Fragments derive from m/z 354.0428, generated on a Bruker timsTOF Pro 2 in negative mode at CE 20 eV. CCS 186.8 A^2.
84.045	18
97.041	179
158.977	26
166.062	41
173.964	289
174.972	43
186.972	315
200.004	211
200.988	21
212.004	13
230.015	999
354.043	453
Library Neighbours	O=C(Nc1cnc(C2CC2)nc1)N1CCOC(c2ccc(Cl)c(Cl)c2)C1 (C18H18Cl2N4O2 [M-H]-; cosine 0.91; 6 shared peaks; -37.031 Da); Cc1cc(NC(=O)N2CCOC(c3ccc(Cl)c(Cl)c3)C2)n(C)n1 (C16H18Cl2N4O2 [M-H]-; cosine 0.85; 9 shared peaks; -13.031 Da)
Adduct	[M-H]-
Candidate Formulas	C10H8F2N9O2P (-1.7 ppm), C15H15Cl2N3O3 (+2.9 ppm), C22H13NS2 (+3.2 ppm), C8H20ClFN3O5PS (-9.3 ppm), C9H20Cl2FN3O4S (-9.8 ppm); 129 CHNOPSFCl formulas within 10 ppm
Formula	C15H15Cl2N3O3
Fragments	230.015 C10H10Cl2NO-, 200.004 C9H8Cl2N-, 186.972 C8H5Cl2O-, 174.972 C7H5Cl2O-, 166.062 C7H8N3O2-, 97.041 C4H5N2O-
Smiles	Cc1cc(NC(=O)N2CCOC(c3ccc(Cl)c(Cl)c3)C2)no1
